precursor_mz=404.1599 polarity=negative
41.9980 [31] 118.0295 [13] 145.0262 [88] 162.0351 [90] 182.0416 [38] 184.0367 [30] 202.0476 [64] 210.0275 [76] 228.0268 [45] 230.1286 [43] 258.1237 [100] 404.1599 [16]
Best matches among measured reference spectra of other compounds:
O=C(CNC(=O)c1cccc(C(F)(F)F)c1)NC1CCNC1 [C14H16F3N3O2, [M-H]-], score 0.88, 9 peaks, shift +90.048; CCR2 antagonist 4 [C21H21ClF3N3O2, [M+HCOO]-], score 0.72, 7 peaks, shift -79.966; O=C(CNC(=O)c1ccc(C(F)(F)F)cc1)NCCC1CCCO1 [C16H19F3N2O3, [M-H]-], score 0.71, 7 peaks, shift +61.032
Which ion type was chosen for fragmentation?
[M-H]-
Which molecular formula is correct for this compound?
C21H22F3N3O2
Which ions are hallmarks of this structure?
41.9980 = cyanate
Which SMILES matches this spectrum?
O=C(CNC(=O)c1cccc(C(F)(F)F)c1)NC1CCN(Cc2ccccc2)C1
MS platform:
Orbitrap ID-X
Energy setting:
NCE 45
